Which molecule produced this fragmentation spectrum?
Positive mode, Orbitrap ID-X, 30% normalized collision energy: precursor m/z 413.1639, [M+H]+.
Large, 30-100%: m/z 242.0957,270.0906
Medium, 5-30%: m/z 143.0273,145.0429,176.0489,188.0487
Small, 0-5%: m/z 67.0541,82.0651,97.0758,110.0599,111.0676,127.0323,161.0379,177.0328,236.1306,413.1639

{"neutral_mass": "412.1569", "fragments": "270.0906 C11H16N3O3S+, 242.0957 C10H16N3O2S+, 188.0487 C6H10N3O2S+, 145.0429 C5H9N2OS+, 143.0273 C5H7N2OS+", "formula": "C21H24N4O3S", "groups": "amide, sulfonamide, benzene ring, piperidine, imidazole", "name": "1-[(1-ETHYL-1H-IMIDAZOL-4-YL)SULFONYL]-N-(NAPHTHALEN-1-YL)PIPERIDINE-4-CARBOXAMIDE", "smiles": "c1cccc2cccc(NC(=O)C3CCN(S(=O)(=O)c4cn(CC)cn4)CC3)c12"}
